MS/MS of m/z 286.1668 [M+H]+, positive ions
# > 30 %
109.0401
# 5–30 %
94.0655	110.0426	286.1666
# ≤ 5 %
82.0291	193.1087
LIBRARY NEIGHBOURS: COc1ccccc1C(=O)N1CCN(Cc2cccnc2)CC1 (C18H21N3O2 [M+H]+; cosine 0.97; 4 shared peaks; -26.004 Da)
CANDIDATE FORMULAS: C15H19N5O (+2.0 ppm), C15H27NS2 (+3.6 ppm), C13H24N3O2P (-3.8 ppm), C14H24ClN3O (-4.4 ppm), C10H25FN3O3P (-7.8 ppm); 15 CHNOPSFCl formulas within 10 ppm
FORMULA: C15H19N5O
FRAGMENTS: 193.1087 C9H13N4O+; 109.0401 C5H5N2O+; 94.0655 C6H8N+
SMILES: Cn1cc(C(=O)N2CCN(Cc3cccnc3)CC2)cn1
INSTRUMENT: Bruker timsTOF Pro 2
COLLISION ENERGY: 20/40/60 eV combined
CCS: 172.7
